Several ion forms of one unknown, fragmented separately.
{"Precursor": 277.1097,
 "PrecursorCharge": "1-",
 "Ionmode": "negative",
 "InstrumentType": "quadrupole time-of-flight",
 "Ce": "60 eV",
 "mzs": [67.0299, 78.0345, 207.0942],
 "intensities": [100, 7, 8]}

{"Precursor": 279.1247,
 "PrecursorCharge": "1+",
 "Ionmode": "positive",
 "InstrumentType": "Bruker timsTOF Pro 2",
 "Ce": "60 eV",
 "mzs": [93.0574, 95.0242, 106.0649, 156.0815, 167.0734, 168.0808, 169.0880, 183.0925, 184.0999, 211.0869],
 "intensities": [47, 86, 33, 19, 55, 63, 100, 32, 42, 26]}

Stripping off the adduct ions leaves 278.1170 from 277.1097 as [M-H]-; 278.1174 from 279.1247 as [M+H]+.
Question: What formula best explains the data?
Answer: C16H14N4O
Question: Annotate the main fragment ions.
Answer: from the [M+H]+ precursor, 169.0880 C12H11N+; 168.0808 C12H10N+; 167.0734 C12H9N+; 95.0242 C4H3N2O+; 93.0574 C6H7N+
Question: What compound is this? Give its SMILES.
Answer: c1cnccc1Cc1ccc(NC(=O)c2cc[nH]n2)cc1
